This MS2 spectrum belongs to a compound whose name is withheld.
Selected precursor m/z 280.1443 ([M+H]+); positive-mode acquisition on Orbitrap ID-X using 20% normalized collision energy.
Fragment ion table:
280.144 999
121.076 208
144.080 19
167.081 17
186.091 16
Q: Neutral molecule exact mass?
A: 279.1372
Q: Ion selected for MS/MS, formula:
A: C17H18N3O+
Q: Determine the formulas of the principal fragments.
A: 121.076 C7H9N2+
Q: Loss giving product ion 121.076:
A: C10H9NO
Q: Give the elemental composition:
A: C17H17N3O
Q: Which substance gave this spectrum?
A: Ramosetron
Q: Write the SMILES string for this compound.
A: Cn1cc(C(=O)C2CCc3nc[nH]c3C2)c2ccccc21
